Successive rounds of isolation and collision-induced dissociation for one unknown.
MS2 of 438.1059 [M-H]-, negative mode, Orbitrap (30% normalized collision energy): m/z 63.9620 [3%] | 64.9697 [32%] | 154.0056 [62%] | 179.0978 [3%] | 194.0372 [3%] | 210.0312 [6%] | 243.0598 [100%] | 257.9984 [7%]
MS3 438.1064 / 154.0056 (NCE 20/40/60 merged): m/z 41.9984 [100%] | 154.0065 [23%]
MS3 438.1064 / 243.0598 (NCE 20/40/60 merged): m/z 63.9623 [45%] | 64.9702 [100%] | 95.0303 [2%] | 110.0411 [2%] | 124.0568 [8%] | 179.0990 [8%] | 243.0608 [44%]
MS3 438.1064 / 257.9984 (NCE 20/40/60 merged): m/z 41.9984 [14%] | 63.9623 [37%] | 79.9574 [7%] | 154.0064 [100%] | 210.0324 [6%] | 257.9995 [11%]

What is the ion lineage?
C20H22ClFN3O3S-, minus C7H11ClFNO2 gives C13H11N2OS-
Q: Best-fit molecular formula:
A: C20H23ClFN3O3S
Q: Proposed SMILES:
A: O=C(NCCCS(=O)(=O)N1CCN(c2ccc(F)cc2)CC1)c1ccc(Cl)cc1
